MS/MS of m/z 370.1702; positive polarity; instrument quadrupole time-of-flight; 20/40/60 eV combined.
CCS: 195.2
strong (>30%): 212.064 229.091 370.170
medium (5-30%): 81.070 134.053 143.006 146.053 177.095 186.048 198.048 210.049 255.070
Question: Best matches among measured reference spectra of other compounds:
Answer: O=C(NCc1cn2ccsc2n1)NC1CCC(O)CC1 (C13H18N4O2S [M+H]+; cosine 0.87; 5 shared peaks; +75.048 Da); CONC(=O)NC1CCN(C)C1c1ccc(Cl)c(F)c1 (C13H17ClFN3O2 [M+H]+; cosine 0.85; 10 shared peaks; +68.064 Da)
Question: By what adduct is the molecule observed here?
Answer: [M+H]+
Question: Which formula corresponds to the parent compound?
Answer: C18H25ClFN3O2
Question: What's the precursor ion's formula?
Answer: C18H26ClFN3O2+
Question: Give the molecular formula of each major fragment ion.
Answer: 255.070 C12H13ClFN2O+; 229.091 C11H15ClFN2+; 212.064 C11H12ClFN+
Question: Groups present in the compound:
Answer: alcohol, tertiary amine, urea, benzene ring, pyrrolidine, aryl fluoride, aryl chloride
Question: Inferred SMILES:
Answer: N(C(=O)NCC1CCC(O)C1)C1CCN(C)C1c1ccc(Cl)c(F)c1
